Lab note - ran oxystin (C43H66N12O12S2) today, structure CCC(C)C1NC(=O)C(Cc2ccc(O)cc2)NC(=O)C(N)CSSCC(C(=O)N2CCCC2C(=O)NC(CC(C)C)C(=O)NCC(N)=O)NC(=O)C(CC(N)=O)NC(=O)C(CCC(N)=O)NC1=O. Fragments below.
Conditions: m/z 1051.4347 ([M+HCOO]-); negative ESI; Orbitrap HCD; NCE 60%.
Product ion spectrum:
MAJOR [30-100%]: 73.0401; 96.0085; 119.0496; 127.0506; 142.0612; 151.0867; 169.0971; 186.1237; 212.1029; 222.1237; 257.1608; 265.1657; 283.1399; 283.1764
MODERATE [5-30%]: 99.0192; 168.1135
